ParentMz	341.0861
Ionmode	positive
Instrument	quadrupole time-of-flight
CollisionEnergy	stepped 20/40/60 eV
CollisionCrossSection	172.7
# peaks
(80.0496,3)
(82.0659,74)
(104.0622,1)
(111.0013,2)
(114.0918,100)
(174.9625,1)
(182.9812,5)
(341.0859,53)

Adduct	[M+H]+
Neutral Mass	340.0786
Formula	C15H21BrN2O2
Smiles	COC1CC(C(=O)NCc2cc(Br)ccc2C)N(C)C1
